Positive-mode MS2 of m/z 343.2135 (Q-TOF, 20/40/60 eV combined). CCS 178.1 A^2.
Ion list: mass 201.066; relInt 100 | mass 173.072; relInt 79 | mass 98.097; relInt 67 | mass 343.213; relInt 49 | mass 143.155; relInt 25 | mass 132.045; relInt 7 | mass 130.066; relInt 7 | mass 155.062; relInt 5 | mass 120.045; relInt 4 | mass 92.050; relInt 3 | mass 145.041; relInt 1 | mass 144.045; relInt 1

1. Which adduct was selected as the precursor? [M+H]+
2. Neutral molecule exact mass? 342.2056
3. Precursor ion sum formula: C19H27N4O2+
4. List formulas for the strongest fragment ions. 201.066 C11H9N2O2+, 173.072 C10H9N2O+, 155.062 C10H7N2+, 143.155 C8H19N2+, 98.097 C6H12N+, 92.050 C6H6N+
5. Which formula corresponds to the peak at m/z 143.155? C8H19N2+
6. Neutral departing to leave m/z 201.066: C8H18N2
7. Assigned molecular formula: C19H26N4O2
8. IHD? 9
9. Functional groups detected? amide, tertiary amine, benzene ring, piperidine, pyrimidine
10. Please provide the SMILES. CN(C)CC1CCN(C(=O)CCc2nc3ccccc3c(=O)[nH]2)CC1
